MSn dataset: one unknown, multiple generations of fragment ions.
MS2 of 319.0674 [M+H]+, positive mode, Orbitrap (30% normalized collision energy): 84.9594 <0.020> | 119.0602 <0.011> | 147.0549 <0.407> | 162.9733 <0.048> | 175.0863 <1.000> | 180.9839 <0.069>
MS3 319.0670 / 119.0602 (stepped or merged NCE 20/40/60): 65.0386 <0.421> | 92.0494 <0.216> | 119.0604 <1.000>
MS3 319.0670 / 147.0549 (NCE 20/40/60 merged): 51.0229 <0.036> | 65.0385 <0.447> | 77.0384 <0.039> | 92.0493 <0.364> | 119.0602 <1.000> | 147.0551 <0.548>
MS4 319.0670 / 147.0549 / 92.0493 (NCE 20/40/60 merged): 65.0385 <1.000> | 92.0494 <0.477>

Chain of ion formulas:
C16H16ClN2OS+, minus C9H9ClOS gives C7H7N2+
C16H16ClN2OS+, minus C8H9ClS gives C8H7N2O+, minus C2HNO gives C6H6N+
{"formula": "C16H15ClN2OS", "smiles": "O=c1[nH]c2ccccc2n1CCCSc1ccc(Cl)cc1"}
